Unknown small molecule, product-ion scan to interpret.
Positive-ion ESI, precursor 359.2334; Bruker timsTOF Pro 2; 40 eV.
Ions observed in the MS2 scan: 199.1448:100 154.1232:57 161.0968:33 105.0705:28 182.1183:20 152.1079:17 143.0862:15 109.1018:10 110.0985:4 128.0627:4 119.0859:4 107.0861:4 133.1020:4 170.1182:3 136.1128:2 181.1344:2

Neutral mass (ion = [M+H]+): 359.2334 - 1.0073 = 358.2261 Da.
29 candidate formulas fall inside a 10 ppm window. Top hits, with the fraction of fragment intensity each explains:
C14H30N8OS -0.6 ppm, 91%
C21H30N2O3 +1.3 ppm, 99%
C15H31N6O2P +4.2 ppm, 94%
C14H27FN8O2 +5.6 ppm, 94%
Note: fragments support C21H30N2O3 best. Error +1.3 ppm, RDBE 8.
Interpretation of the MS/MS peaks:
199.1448 C10H19N2O2+, loss of C11H12O
182.1183 C10H16NO2+, loss of C11H15NO
161.0968 C11H13O+, loss of C10H18N2O2
154.1232 C9H16NO+, loss of C12H15NO2
105.0705 C8H9+, loss of C13H22N2O3
Assigned: (2R,5S)-5-{1-[4-(4-methylphenyl)butanoyl]piperidin-4-yl}oxolane-2-carboxamide / C21H30N2O3 / Cc1ccc(CCCC(=O)N2CCC(C3CCC(C(N)=O)O3)CC2)cc1
No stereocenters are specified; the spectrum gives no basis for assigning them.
